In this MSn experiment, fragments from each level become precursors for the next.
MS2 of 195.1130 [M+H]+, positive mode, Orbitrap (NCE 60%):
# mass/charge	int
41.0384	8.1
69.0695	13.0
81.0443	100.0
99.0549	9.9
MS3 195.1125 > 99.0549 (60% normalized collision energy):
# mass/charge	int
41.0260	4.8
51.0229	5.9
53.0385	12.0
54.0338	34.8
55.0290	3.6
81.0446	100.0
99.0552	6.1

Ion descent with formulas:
C10H15N2O2+ -(C6H8O)-> C4H7N2O+
1. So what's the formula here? C10H14N2O2
2. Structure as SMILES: O=C(O)Cc1ccn(C2CCCC2)n1
